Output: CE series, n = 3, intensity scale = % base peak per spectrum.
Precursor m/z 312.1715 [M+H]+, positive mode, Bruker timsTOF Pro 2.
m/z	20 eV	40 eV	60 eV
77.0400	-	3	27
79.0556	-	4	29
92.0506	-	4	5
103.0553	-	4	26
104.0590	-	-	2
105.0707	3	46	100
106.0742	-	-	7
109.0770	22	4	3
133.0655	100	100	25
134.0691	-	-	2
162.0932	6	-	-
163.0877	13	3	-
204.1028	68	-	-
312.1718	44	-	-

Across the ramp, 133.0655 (C9H9O+) is the base peak at the low end and 105.0707 (C8H9+) at the high end.
Annotated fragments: 204.1028 C12H14NO2+; 163.0877 C9H11N2O+; 133.0655 C9H9O+; 109.0770 C6H9N2+; 105.0707 C8H9+; 103.0553 C8H7+; 77.0400 C6H5+. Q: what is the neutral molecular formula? C18H21N3O2. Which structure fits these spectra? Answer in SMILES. Cc1cc(C)cc(C(=O)NCCC(=O)NCc2cccnc2)c1.
